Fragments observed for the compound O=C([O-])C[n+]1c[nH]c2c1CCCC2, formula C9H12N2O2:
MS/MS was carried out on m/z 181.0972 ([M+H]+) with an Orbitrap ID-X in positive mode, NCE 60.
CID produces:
TALL (30-100%): m/z 94.0525 [C5H6N2+]; 135.0917 [C8H11N2+]; 153.0658 [C7H9N2O2+]
MEDIUM (5-30%): m/z 67.0542; 79.0542; 80.0494 [C5H6N+]; 81.0698; 108.0682 [C6H8N2+]; 108.0808 [C7H10N+]; 136.0995 [C8H12N2+]; 139.0502 [C6H7N2O2+]; 181.0972 [C9H13N2O2+]
